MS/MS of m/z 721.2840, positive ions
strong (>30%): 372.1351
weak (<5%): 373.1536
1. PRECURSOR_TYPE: [2M+Na]+
2. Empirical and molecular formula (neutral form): C17H23N3O3S
3. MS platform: Bruker timsTOF Pro 2
4. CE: 20 eV
5. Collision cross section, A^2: 258.3
